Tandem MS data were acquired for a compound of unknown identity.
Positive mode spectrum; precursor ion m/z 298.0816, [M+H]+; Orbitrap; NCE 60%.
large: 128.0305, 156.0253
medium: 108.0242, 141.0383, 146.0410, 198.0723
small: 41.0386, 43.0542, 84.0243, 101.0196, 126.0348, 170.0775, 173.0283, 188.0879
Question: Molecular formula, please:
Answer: C13H13F2N3OS
Question: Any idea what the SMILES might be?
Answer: CCCNc1c(F)cc(C(=O)Nc2nccs2)cc1F
